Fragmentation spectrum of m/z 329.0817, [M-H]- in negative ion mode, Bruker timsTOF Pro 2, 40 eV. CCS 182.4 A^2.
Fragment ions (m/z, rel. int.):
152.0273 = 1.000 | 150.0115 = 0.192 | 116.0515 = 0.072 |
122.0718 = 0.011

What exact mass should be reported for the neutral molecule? 330.0884
Precursor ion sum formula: C16H14ClN4O2-
Assign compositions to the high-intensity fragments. 152.0273 C8H7ClN-; 150.0115 C8H5ClN-; 116.0515 C8H6N-
Which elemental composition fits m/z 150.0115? C8H5ClN-
The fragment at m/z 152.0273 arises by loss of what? C8H7N3O2
Write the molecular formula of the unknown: C16H15ClN4O2
Groups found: amide, benzene ring, pyrimidine, aryl chloride
SMILES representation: CCc1ncc(NC(=O)C(=O)N2CCc3cc(Cl)ccc32)cn1
